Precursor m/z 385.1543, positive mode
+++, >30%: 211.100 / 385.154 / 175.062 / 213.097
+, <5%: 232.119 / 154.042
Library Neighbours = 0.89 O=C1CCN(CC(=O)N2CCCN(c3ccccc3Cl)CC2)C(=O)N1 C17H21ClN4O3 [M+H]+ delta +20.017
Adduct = [M+H]+
Formula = C19H21ClN6O
Smiles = Cn1cc(-c2n[nH]cc2C(=O)N2CCCN(c3ccccc3Cl)CC2)cn1
Instrument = Bruker timsTOF Pro 2
Collision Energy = 20 eV
Ccs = 183.8
